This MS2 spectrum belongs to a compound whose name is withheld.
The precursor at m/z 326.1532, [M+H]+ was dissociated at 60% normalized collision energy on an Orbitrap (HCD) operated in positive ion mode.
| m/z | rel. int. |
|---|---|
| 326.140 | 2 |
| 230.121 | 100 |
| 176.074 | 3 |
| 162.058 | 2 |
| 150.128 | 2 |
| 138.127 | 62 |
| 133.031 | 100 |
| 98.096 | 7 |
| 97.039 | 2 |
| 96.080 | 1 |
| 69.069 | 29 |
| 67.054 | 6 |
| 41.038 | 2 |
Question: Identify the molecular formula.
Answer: C15H23N3O3S
Question: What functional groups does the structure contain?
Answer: tertiary amine; piperidine; pyrimidine
Question: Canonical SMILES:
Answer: O=S1(=O)CCC(CN2CCC(COc3ncccn3)CC2)C1
